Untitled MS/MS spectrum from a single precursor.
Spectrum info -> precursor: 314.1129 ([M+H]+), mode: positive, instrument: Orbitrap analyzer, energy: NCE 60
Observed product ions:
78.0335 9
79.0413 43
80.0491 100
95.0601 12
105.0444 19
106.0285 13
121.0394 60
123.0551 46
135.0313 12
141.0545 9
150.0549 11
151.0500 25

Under [M+H]+, neutral M equals 314.1129 - 1.0073 = 313.1056 Da.
Candidates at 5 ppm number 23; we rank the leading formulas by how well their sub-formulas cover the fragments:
C10H16N7O3P +1.3 ppm, 100%
C16H15N3O4 -2.0 ppm, 100%
C9H12FN9O3 +2.9 ppm, 100%
Result: C16H15N3O4 (-2.0 ppm, RDBE 11). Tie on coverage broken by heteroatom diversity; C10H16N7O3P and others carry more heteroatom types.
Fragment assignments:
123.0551 C6H7N2O+, loss of C10H9NO3
121.0394 C6H5N2O+, loss of C10H11NO3
106.0285 C6H4NO+, loss of C10H12N2O3
105.0444 C6H5N2+, loss of C10H11NO4
95.0601 C5H7N2+, loss of C11H9NO4
80.0491 C5H6N+, loss of C11H10N2O4
79.0413 C5H5N+, loss of C11H11N2O4
Which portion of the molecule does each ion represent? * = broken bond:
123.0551 *NC(=O)c1ccncc1
121.0394 *NC(=O)c1ccncc1
106.0285 *C(=O)c1ccncc1
80.0491 *c1ccncc1
Formula C16H15N3O4 - structure COc1cc(C=NNC(=O)c2ccncc2)ccc1OC(C)=O.
